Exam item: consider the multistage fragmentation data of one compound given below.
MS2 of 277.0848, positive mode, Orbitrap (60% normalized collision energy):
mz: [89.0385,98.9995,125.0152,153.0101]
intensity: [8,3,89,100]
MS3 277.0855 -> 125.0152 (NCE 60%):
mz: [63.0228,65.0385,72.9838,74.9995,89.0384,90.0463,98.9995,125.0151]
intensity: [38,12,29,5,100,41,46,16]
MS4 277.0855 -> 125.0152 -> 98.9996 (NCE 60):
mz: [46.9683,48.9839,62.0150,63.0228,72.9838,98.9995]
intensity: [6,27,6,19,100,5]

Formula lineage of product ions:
C13H14ClN4O+ -(C6H8N4O)-> C7H6Cl+ -(C2H2)-> C5H4Cl+
adduct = [M+H]+
formula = C13H13ClN4O
smiles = Cc1cccc(C(=O)N2CCn3cnnc3C2)c1Cl
